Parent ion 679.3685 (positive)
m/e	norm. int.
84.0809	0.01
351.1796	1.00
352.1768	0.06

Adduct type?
[2M+Na]+
Monoisotopic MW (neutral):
328.1899
Predicted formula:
C18H24N4O2
Ion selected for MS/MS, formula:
C36H48N8NaO4+
Write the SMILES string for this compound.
CCCNC(=O)C1CCCN(C(=O)Cc2ccc3cn[nH]c3c2)C1
What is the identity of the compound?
1-[2-(1H-indazol-6-yl)acetyl]-N-propylpiperidine-3-carboxamide
Which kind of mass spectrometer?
Bruker timsTOF Pro 2
Which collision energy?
40 eV
Collision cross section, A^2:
250.9
